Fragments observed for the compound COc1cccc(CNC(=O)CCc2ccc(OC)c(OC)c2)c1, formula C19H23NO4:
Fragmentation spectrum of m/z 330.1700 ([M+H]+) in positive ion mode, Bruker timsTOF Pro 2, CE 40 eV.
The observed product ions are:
	(151.076, 427)
	(121.065, 999)
	(107.049, 21)
	(106.041, 26)
	(91.054, 200)
	(77.039, 61)
